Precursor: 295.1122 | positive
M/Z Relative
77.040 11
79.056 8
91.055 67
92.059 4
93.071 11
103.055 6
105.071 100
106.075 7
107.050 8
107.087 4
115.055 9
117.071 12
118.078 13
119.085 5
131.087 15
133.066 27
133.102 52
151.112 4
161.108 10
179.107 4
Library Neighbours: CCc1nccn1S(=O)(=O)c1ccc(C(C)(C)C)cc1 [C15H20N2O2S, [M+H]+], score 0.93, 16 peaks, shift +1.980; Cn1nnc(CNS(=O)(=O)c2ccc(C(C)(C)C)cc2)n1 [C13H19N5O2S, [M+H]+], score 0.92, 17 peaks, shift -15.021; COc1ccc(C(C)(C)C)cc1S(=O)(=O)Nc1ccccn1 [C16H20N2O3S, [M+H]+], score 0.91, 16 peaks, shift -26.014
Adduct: [M+H]+
Neutral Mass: 294.1038
Formula: C14H18N2O3S
Fragments: 133.102 C10H13+, 131.087 C10H11+, 118.078 C9H10+, 117.071 C9H9+, 91.055 C7H7+
Smiles: COc1ccc(S(=O)(=O)n2cccn2)cc1C(C)(C)C
Instrument: Bruker timsTOF Pro 2
Collision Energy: 40 eV
Ccs: 167.6
